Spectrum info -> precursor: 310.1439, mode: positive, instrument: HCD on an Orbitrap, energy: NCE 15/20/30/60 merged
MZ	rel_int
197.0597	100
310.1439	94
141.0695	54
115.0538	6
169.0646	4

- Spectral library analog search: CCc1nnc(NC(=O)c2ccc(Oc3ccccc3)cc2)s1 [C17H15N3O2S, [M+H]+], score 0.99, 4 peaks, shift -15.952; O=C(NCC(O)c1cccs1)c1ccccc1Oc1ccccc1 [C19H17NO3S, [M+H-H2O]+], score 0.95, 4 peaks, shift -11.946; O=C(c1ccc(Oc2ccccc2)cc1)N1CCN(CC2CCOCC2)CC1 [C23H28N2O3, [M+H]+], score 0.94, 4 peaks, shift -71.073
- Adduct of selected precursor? [M+H]+
- what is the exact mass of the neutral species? 309.1365
- Best-fit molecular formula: C19H19NO3
- Write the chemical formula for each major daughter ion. 197.0597 C13H9O2+, 169.0646 C12H9O+, 141.0695 C11H9+
- Suggested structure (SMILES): O=C(c1ccc(Oc2ccccc2)cc1)N1C2CCC1COC2
